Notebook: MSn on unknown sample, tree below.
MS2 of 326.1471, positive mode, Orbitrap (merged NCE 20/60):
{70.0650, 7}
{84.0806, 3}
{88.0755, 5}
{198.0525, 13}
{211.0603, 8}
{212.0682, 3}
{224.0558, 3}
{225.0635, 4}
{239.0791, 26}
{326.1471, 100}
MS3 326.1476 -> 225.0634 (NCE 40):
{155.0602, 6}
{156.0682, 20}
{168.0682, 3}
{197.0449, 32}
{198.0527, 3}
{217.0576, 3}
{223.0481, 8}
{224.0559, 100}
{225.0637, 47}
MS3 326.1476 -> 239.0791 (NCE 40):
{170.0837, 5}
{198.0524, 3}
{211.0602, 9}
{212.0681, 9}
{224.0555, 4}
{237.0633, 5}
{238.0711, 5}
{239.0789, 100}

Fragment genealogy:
C16H19F3N3O+ -(C5H11NO)-> C11H8F3N2+
C16H19F3N3O+ -(C4H9NO)-> C12H10F3N2+
ADDUCT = [M+H]+
FORMULA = C16H18F3N3O
SMILES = OCCN1CCN(c2ccnc3cc(C(F)(F)F)ccc23)CC1
